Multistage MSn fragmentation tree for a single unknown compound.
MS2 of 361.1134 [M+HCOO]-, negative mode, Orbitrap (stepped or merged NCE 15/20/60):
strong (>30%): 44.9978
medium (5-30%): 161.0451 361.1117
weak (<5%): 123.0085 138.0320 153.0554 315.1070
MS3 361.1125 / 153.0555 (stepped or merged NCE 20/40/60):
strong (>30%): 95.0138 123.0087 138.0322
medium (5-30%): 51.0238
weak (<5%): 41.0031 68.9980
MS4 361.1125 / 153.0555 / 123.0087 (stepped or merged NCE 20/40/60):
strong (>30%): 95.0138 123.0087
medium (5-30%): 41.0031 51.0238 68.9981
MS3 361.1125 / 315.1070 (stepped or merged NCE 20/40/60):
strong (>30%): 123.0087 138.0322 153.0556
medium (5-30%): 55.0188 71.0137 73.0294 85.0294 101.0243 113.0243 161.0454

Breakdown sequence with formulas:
C15H21O10-, minus C7H12O7 gives C8H9O3-, minus C2H6 gives C6H3O3-
C15H21O10-, minus CH2O2 gives C14H19O8-
Elemental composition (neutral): C14H20O8. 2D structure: COc1ccc(OC2OC(CO)C(O)C(O)C2O)cc1OC. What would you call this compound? 3,4-Dimethoxyphenyl beta-D-glucoside.
